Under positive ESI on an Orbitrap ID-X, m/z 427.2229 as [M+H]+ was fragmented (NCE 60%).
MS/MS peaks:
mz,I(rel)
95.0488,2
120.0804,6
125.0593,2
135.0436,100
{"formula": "C24H30N2O5", "fragments": "135.0436 C8H7O2+; 120.0804 C8H10N+", "diagnostic_ions": "135.0436 = methylenedioxybenzyl or methoxybenzoyl, 120.0804 = phenylalanine immonium", "groups": "ester; amide; methoxy; benzene ring", "smiles": "c1cc(OC)ccc1C(=O)NC(CC(C)C)C(=O)NC(Cc1ccccc1)C(=O)OC"}
